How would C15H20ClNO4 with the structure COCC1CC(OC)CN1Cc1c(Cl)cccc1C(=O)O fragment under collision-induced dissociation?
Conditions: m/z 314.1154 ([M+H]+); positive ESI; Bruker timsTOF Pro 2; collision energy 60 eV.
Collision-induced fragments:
| m/z | rel. int. | ion |
|---|---|---|
| 77.039 | 652 | C6H5+ |
| 80.050 | 52 | C5H6N+ |
| 82.066 | 60 | C5H8N+ |
| 89.039 | 401 | C7H5+ |
| 105.034 | 113 | C7H5O+ |
| 111.000 | 33 | C6H4Cl+ |
| 113.016 | 183 | C6H6Cl+ |
| 117.058 | 32 | C8H7N+ |
| 125.016 | 222 | C7H6Cl+ |
| 134.037 | 133 |  |
| 137.015 | 26 | C8H6Cl+ |
| 138.995 | 58 | C7H4ClO+ |
| 141.011 | 91 | C7H6ClO+ |
| 166.006 | 29 | C8H5ClNO+ |
| 166.990 | 181 | C8H4ClO2+ |
| 169.005 | 999 | C8H6ClO2+ |
| 180.022 | 149 | C9H7ClNO+ |
